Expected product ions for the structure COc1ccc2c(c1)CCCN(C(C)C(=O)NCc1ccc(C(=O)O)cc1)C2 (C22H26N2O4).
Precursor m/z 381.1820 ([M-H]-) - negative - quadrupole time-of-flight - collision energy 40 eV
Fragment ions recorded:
  104.050;7
  132.048;4
  144.082;5
  158.098;8
  160.077;12
  162.092;100
  247.145;8
  337.192;6
CCS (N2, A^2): 192.3
